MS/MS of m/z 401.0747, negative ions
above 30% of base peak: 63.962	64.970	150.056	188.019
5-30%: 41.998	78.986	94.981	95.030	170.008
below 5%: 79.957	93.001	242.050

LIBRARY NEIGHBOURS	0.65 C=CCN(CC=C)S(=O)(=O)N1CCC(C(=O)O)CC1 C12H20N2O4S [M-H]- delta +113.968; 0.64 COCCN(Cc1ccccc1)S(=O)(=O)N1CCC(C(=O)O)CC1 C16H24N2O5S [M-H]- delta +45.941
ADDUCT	[M+Cl]-
FORMULA	C17H19FN2O4S
DIAGNOSTIC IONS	41.998 = cyanate
SMILES	COc1cccc(C(=O)NCCS(=O)(=O)NCc2ccc(F)cc2)c1
INSTRUMENT	Orbitrap ID-X
COLLISION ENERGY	NCE 60%
